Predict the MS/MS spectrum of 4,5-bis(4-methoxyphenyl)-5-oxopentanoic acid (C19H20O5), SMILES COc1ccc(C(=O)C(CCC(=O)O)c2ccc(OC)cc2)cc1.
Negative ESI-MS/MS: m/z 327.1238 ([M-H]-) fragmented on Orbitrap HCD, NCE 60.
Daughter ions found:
mid [5-30%] | 197.0610 240.0800
high [>30%] | 59.0136 225.0561
